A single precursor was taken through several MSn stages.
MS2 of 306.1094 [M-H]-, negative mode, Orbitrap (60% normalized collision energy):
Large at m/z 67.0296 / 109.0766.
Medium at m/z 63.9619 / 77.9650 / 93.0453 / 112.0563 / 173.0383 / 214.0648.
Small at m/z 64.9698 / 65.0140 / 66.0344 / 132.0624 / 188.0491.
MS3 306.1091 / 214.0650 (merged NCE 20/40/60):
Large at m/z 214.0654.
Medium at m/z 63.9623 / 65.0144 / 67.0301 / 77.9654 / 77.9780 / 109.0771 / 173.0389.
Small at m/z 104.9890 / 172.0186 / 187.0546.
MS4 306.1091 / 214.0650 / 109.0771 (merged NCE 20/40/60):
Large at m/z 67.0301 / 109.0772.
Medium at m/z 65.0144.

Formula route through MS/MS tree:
C12H18F2N3O2S-, minus C4H6F2 gives C8H12N3O2S-, minus C2H3NO2S gives C6H9N2-
Formula: C12H19F2N3O2S. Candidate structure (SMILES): CC(C)n1cc(S(=O)(=O)NC2CCC(F)(F)CC2)cn1.
